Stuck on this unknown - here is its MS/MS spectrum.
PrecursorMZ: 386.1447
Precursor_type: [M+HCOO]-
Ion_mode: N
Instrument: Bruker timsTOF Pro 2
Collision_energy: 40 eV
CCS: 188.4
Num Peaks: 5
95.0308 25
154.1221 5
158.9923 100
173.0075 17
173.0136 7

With [M+HCOO]- as the ion type, we get M = 386.1447 - 44.9982 = 341.1465.
Accurate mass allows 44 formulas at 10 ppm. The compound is C17H24FNO3S (+1.2 ppm, 6 rings plus double bonds).
The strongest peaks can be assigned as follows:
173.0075 C7H6FO2S-, loss of C11H19NO3
158.9923 C6H4FO2S-, loss of C12H21NO3
154.1221 C9H16NO-, loss of C9H9FO4S
95.0308 C6H4F-, loss of C12H21NO5S
Formula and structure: C17H24FNO3S; CC1(C)CCC(C(=O)NCCS(=O)(=O)c2ccc(F)cc2)CC1
